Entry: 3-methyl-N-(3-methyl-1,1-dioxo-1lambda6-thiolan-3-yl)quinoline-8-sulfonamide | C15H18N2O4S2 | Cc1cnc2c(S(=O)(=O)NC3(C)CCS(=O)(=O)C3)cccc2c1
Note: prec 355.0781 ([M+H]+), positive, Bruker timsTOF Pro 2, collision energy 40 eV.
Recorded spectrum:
ion 115.0544: 11; ion 142.0655: 100; ion 188.0405: 2; ion 206.0275: 49; ion 208.0246: 3; ion 223.0540: 12
